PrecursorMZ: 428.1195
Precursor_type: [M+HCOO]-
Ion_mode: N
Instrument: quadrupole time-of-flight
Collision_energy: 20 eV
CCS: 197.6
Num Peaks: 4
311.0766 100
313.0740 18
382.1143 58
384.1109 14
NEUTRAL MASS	383.1208
FORMULA	C17H26BrN3O2
FRAGMENTS	382.1143 C17H25BrN3O2-; 311.0766 C14H20BrN2O-
SMILES	CCCCC(NC(=O)NCC)C(=O)NC(C)c1cccc(Br)c1
